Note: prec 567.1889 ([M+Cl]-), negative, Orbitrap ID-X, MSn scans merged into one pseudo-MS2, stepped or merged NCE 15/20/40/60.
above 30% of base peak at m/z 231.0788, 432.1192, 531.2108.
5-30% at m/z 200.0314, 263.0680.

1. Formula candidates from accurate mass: C29H27F3N6O (-0.6 ppm), C18H36Cl2F2N10S (+0.9 ppm), C21H29ClF4N10 (-1.2 ppm), C14H35ClF2N8O9 (+2.1 ppm), C22H41FO9S2 (+3.6 ppm); 198 CHNOPSFCl formulas within 5 ppm
2. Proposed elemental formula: C29H27F3N6O
3. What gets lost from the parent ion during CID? ClH (hydrogen chloride) to 531.2108
4. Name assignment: Ponatinib
5. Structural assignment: Cc1ccc(C(=O)Nc2ccc(CN3CCN(C)CC3)c(C(F)(F)F)c2)cc1C#Cc1cnc2cccnn12
